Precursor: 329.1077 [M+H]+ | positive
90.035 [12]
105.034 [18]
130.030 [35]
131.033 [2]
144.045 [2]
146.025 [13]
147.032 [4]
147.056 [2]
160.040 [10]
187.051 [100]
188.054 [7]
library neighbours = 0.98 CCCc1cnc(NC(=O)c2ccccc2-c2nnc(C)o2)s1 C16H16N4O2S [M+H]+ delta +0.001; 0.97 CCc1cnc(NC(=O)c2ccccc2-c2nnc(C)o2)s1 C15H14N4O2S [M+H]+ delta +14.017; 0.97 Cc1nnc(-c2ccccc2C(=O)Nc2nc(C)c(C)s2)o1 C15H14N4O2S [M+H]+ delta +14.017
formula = C16H16N4O2S
fragments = 187.051 C10H7N2O2+, 130.030 C8H4NO+, 105.034 C7H5O+
diagnostic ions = 105.034 = benzoyl
smiles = CCCc1csc(NC(=O)c2ccccc2-c2nnc(C)o2)n1
instrument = Bruker timsTOF Pro 2
collision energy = 40 eV
ccs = 175.8
